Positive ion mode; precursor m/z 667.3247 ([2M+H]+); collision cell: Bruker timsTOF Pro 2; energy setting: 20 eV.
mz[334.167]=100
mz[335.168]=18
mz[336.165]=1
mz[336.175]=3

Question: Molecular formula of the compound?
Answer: C19H19N5O
Question: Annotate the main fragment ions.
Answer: 334.167 C19H20N5O+
